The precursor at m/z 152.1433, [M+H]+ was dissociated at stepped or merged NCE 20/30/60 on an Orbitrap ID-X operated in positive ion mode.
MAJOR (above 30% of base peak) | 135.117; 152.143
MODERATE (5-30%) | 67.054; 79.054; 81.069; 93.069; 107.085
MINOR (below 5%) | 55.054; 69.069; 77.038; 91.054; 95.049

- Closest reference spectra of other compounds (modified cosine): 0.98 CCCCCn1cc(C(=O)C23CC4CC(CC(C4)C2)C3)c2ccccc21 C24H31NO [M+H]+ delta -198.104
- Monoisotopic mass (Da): 151.1361
- Suggest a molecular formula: C10H17N
- Peak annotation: 135.117 C10H15+, 93.069 C7H9+, 79.054 C6H7+
- What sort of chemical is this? Amines
- Output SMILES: NC12CC3CC(CC(C3)C1)C2
- Compound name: amantadine
